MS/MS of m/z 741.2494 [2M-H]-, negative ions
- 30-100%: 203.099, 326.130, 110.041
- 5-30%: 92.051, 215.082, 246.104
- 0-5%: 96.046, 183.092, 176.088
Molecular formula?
C19H18FN3O4
Structure, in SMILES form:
CC(C)c1c(C(=O)NCc2ccc(C(=O)O)o2)cnn1-c1ccc(F)cc1
Instrument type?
Bruker timsTOF Pro 2
Collision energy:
60 eV
CCS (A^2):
259.9
